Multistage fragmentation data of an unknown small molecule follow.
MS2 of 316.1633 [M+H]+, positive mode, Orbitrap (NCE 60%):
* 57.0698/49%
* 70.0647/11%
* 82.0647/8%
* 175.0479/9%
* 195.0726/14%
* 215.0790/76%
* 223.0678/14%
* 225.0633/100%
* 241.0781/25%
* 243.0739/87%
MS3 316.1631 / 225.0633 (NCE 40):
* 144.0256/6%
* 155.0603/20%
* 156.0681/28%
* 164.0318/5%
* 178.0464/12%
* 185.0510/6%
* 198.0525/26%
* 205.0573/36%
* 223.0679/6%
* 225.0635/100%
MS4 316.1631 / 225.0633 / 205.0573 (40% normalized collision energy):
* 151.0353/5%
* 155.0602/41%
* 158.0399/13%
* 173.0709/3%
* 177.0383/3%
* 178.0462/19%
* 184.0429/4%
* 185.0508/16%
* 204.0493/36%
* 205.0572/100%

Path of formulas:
C15H21F3N3O+, minus C4H13NO gives C11H8F3N2+, minus FH gives C11H7F2N2+
{"formula": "C15H20F3N3O", "smiles": "CC(C)(C)NC(=O)C1CCN(c2cccc(C(F)(F)F)n2)C1"}
